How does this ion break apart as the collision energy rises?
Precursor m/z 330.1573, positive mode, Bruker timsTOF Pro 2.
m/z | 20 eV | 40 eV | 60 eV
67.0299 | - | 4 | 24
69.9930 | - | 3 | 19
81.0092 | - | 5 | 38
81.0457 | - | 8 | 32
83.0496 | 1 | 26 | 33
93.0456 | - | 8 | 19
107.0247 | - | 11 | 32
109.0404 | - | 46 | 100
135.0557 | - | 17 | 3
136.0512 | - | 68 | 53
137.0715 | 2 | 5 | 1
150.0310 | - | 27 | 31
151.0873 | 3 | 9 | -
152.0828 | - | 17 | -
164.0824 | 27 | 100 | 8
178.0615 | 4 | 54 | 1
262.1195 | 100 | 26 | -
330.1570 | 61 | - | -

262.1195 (C13H16N3O3+) rules the low-energy spectrum, and 109.0404 (C5H5N2O+) rules the high-energy one.
1. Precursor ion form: [M+H]+
2. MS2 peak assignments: 262.1195 C13H16N3O3+; 178.0615 C8H8N3O2+; 164.0824 C8H10N3O+; 152.0828 C7H10N3O+; 150.0310 C6H4N3O2+; 136.0512 C6H6N3O+; 135.0557 C7H7N2O+; 109.0404 C5H5N2O+
3. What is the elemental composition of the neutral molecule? C16H19N5O3
4. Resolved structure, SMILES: CCc1noc(C)c1-c1noc(C2OCCC2Cn2ccnc2)n1
